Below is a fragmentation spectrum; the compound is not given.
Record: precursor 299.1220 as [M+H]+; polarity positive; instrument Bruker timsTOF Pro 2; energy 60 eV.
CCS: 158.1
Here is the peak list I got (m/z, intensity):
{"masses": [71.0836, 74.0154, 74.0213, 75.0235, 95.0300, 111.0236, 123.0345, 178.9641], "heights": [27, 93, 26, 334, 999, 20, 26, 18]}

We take [M+H]+, so the intact neutral weighs 299.1220 - 1.0073 = 298.1147 Da.
At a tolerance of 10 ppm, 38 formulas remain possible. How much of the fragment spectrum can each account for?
C14H19FN2O2S -1.4 ppm, 97%
C12H13F3N6 -2.2 ppm, 97%
C15H20FO3P +4.4 ppm, 97%
C9H14F4N6O -6.0 ppm, 97%
No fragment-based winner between C14H19FN2O2S and C12H13F3N6; C14H19FN2O2S is assigned (-1.4 ppm, RDBE 6).
Candidate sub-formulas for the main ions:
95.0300 C6H4F+, loss of C8H16N2O2S
74.0154 C6H2+, loss of C8H18FN2O2S
Pretty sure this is c1(F)ccccc1S(=O)(=O)N(CCC#N)CC(C)(C)C - formula checks out as C14H19FN2O2S.
